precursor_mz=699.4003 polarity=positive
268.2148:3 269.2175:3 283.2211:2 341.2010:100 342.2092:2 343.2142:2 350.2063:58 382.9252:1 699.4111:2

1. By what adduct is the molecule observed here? [2M+H]+
2. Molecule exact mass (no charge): 349.1977
3. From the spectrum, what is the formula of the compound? C16H26F3N3O2
4. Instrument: Bruker timsTOF Pro 2
5. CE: 20 eV
6. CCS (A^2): 246.6
